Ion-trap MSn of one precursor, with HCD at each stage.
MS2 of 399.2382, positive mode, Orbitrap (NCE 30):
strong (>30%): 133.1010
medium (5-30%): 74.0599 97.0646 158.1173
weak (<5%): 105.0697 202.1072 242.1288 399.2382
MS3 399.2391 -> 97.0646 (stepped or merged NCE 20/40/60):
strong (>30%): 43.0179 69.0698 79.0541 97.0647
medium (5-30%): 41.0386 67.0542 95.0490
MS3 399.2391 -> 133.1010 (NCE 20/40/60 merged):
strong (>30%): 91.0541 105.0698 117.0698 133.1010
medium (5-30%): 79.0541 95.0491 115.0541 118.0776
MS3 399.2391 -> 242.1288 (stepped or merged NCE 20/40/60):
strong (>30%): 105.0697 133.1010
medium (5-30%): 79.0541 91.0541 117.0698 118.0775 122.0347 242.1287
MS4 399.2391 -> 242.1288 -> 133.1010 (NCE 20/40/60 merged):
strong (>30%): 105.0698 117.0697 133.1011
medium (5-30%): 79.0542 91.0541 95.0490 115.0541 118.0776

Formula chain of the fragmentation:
C22H31N4O3+ -(C16H22N4O2)-> C6H9O+
C22H31N4O3+ -(C12H18N4O3)-> C10H13+
C22H31N4O3+ -(C8H15NO2)-> C14H16N3O+ -(C4H3N3O)-> C10H13+
{"adduct": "[M+H]+", "formula": "C22H30N4O3", "smiles": "CC(C)c1ccc(Cn2nccc2NC(=O)N2CCOC3(CCCOC3)C2)cc1"}
